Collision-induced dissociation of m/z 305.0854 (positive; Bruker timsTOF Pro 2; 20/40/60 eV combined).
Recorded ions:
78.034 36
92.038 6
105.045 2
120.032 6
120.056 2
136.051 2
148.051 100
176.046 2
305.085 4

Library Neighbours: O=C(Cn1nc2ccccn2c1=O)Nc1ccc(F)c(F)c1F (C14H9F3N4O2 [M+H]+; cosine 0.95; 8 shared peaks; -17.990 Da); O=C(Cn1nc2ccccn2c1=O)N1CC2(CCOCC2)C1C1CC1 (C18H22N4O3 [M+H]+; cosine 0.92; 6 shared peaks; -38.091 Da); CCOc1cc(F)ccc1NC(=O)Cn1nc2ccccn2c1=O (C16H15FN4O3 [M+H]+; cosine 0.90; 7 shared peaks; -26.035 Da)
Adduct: [M+H]+
Neutral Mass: 304.0772
Formula: C14H10F2N4O2
Smiles: O=C(Cn1nc2ccccn2c1=O)Nc1cc(F)ccc1F
